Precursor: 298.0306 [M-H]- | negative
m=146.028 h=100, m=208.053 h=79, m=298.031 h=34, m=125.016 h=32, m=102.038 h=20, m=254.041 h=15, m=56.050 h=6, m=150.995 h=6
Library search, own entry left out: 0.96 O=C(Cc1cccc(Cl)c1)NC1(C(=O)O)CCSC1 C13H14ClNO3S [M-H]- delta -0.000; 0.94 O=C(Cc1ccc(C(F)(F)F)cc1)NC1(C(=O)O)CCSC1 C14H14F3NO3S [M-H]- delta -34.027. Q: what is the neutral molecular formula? C13H14ClNO3S. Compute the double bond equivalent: 7. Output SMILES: O=C(Cc1ccc(Cl)cc1)NC1(C(=O)O)CCSC1. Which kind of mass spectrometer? Orbitrap ID-X. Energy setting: merged NCE 15/20/60.
